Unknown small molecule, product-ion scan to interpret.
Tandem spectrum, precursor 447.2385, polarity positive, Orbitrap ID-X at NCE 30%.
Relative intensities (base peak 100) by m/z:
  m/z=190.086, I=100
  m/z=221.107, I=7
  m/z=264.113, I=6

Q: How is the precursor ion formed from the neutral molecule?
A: [M+H]+
Q: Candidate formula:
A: C26H30N4O3
Q: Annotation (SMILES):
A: Cc1nc2ccccc2c(=O)n1CC1CCN(C(=O)c2ccc(N3CCOCC3)cc2)CC1
